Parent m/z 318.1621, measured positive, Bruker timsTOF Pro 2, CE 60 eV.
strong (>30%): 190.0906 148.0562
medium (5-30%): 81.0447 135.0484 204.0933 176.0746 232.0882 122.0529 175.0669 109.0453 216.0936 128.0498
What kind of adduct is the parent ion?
[M+H]+
What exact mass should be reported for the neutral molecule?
317.1540
Ion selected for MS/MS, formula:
C17H21FN3O2+
Main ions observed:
204.0933 C11H11FN3+, 190.0906 C11H11FN2+, 148.0562 C9H7FN+, 135.0484 C8H6FN+, 81.0447 C4H5N2+
The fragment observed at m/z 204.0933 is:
C11H11FN3+
Lost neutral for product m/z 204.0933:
C6H10O2
Structurally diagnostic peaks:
109.0453 = fluorobenzyl
Predicted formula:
C17H20FN3O2
Double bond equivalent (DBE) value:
9
Which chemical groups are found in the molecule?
amide, benzene ring, imidazole, aryl fluoride
Suggested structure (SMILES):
c1(CNC(=O)C2OCCC2C)ccc(-n2ccnc2C)c(F)c1
Title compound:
(2S,3R)-N-{[3-fluoro-4-(2-methyl-1H-imidazol-1-yl)phenyl]methyl}-3-methyloxolane-2-carboxamide
